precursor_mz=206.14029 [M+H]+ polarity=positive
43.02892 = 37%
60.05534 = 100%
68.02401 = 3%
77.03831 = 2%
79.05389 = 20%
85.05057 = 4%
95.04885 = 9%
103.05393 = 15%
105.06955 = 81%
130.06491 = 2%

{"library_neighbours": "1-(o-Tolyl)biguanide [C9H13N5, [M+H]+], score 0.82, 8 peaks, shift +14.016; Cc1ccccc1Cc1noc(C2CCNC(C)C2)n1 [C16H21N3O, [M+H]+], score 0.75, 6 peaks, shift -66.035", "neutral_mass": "205.1327", "formula": "C10H15N5", "name": "Phenformin", "smiles": "c1(CCN=C(N)N=C(N)N)ccccc1", "instrument": "Orbitrap ID-X", "collision_energy": "NCE 60"}
